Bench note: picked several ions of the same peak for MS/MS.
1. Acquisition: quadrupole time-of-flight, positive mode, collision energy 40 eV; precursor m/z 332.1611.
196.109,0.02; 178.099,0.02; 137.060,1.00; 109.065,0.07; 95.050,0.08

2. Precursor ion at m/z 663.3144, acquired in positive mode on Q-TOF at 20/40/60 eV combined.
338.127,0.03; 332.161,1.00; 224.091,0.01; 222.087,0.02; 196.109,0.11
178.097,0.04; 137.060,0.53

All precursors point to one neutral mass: 331.1538 from 332.1611 as [M+H]+; 331.1536 from 663.3144 as [2M+H]+.
Molecular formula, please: C17H21N3O4
Major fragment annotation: from the [M+H]+ precursor, 137.060 C8H9O2+, 109.065 C7H9O+, 95.050 C6H7O+
Annotation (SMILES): Cc1oc(C)c(C(=O)N2CCCCC2c2[nH]ncc2C(=O)O)c1C
